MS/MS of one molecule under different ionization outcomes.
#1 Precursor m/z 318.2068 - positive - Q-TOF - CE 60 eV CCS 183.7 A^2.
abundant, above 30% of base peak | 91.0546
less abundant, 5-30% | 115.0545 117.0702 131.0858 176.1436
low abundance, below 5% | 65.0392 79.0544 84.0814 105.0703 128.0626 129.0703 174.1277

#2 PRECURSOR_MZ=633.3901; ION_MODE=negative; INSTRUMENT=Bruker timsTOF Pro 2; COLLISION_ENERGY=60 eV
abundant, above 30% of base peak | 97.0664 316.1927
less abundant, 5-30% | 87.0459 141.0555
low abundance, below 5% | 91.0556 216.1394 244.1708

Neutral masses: 317.1995 from 318.2068 as [M+H]+, 317.1987 from 633.3901 as [2M-H]-.
1. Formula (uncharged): C19H27NO3
2. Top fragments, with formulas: from the [2M-H]- precursor, 316.1927 C19H26NO3-; 141.0555 C7H9O3-; 97.0664 C6H9O-
3. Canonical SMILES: CC(C)(CCC(=O)O)C(=O)N1CCC(Cc2ccccc2)CC1
